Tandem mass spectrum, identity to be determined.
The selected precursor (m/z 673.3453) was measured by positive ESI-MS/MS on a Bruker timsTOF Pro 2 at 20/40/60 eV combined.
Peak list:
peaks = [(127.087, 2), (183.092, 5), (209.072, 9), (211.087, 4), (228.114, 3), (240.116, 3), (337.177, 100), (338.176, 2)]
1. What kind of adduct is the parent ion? [2M+H]+
2. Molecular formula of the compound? C18H20N6O
3. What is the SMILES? Cc1c(C(=O)N2CCC(CN)C2)nnn1-c1cccc2ncccc12
